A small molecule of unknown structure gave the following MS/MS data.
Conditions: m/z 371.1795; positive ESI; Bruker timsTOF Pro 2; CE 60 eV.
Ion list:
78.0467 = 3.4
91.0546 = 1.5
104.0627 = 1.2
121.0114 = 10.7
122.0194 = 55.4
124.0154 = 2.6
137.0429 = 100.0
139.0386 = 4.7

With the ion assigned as [M+H]+, the free molecule has mass 371.1795 - 1.0073 = 370.1722.
Considering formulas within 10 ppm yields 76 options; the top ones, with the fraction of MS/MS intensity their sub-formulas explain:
C14H26N8S2 +0.1 ppm, 96%
C21H26N2O2S +2.0 ppm, 96%
C19H31O3PS -2.5 ppm, 96%
C20H31ClO2S -3.0 ppm, 96%
Both C21H26N2O2S and C14H26N8S2 account for the product ions equally. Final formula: C21H26N2O2S (+2.0 ppm, RDBE 10).
Peak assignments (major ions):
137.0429 C8H9S+, loss of C13H18N2O2
122.0194 C7H6S+, loss of C14H21N2O2
121.0114 C7H5S+, loss of C14H22N2O2
78.0467 C6H6+, loss of C15H21N2O2S
Identified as COc1ccc2c(c1)CCCN2C(=O)CN(C)Cc1ccc(SC)cc1 (molecular formula C21H26N2O2S).
